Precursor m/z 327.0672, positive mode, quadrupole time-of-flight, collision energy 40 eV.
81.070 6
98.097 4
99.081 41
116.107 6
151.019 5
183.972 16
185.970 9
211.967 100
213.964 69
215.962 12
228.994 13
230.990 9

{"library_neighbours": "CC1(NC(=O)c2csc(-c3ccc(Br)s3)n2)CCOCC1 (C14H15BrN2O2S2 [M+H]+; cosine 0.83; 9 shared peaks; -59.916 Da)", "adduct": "[M+H]+", "candidate_formulas": "C13H12ClF5N2 (-3.0 ppm), C15H16Cl2N2O2 (+3.2 ppm), C7H17ClF2N4O4S (-8.5 ppm); 97 CHNOPSFCl formulas within 10 ppm", "formula": "C15H16Cl2N2O2", "smiles": "CC1(NC(=O)c2[nH]c3ccc(Cl)cc3c2Cl)CCCOC1"}
